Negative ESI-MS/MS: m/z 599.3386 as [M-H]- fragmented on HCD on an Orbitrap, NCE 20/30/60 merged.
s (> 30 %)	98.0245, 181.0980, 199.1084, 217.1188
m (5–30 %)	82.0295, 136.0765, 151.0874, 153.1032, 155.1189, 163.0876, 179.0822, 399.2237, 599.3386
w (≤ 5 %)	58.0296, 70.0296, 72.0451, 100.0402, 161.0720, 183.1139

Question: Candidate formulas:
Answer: C30H56Cl2F2N2OS (0.0 ppm), C35H49FO7 (-0.6 ppm), C29H54ClFO9 (+3.1 ppm), C27H48N6O9 (-4.0 ppm), C29H53ClF3N2O3P (+4.1 ppm); 153 CHNOPSFCl formulas within 5 ppm
Question: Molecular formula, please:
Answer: C27H48N6O9
Question: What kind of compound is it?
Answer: Phenylpropanoids and polyketides > Macrolactams
Question: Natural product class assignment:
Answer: Amino acids and Peptides / Oligopeptides / Cyclic peptides
Question: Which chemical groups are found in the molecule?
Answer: lactam
Question: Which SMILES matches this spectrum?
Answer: O=C1CCC(=O)N(O)CCCCCNC(=O)CCC(=O)N(O)CCCCCNC(=O)CCC(=O)N(O)CCCCCN1
Question: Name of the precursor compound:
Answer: Nocardamine
Question: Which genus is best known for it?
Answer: Streptomyces
